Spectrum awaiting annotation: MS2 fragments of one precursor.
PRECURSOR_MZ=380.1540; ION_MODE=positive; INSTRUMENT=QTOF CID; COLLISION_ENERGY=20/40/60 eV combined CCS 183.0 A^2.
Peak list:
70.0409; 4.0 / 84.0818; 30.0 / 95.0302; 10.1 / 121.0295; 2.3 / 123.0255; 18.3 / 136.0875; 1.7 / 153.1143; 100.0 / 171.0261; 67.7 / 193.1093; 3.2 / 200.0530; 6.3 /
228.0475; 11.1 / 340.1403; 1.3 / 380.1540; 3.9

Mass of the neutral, [M+H]+ basis: 380.1540 - 1.0073 = 379.1467 Da
Taking C17H19F2N5O3 from the 93 candidates at 10 ppm (+3.0 ppm error, RDBE 10).
Main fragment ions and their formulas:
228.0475 C10H8F2NO3+, loss of C7H12N4
200.0530 C9H8F2NO2+, loss of C8H12N4O
171.0261 C8H5F2O2+, loss of C9H15N5O
84.0818 C5H10N+, loss of C12H10F2N4O3; tetrahydropyridinium (piperidine type)
70.0409 C2H4N3+, loss of C15H16F2N2O3
Bond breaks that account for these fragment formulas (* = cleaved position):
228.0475 *C(=O)CNC(=O)c1ccccc1OC(F)F
200.0530 *CNC(=O)c1ccccc1OC(F)F
171.0261 *C(=O)c1ccccc1OC(F)F
84.0818 *C1CCCCN1*
Solution: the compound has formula C17H19F2N5O3 and SMILES O=C(NCC(=O)N1CCCCC1c1nc[nH]n1)c1ccccc1OC(F)F.
